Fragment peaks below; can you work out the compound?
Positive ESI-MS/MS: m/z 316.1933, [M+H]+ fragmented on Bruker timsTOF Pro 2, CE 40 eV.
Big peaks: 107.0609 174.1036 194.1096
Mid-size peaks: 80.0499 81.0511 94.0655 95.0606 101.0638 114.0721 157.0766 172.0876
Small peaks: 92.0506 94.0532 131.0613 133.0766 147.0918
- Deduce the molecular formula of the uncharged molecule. C17H22FN5
- Write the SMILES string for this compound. CN(Cc1cccnc1)CC1CC(F)CN1Cc1ncccn1
